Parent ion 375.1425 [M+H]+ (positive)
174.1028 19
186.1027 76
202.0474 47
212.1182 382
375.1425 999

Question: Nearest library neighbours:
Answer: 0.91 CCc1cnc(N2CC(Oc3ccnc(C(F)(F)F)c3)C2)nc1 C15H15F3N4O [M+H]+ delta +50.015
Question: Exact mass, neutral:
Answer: 374.1354
Question: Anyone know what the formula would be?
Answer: C19H17F3N4O
Question: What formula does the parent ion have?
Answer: C19H18F3N4O+
Question: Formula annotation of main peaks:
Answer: 212.1182 C13H14N3+, 202.0474 C9H7F3NO+, 186.1027 C11H12N3+
Question: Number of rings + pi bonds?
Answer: 12
Question: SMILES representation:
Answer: N#Cc1cc2c(nc1N1CC(Oc3ccnc(C(F)(F)F)c3)C1)CCCC2
Question: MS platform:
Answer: Orbitrap ID-X
Question: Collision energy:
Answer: NCE 20%
